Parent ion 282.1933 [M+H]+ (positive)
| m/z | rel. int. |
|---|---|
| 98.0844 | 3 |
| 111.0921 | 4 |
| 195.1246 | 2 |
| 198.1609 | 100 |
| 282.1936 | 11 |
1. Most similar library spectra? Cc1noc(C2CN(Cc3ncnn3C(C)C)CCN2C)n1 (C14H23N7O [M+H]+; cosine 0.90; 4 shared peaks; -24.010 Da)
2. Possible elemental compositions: C11H28N3O3P (-2.9 ppm), C13H23N5O2 (+3.0 ppm), C12H28ClN3O2 (-3.5 ppm), C8H24ClN9 (+6.1 ppm); 8 CHNOPSFCl formulas within 10 ppm
3. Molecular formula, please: C13H23N5O2
4. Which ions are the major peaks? 198.1609 C10H20N3O+, 111.0921 C6H11N2+, 98.0844 C5H10N2+
5. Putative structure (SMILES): CCCNC(=O)CN1CCN(Cc2nnc(C)o2)CC1
6. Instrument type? Bruker timsTOF Pro 2
7. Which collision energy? 20 eV
8. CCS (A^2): 172.2
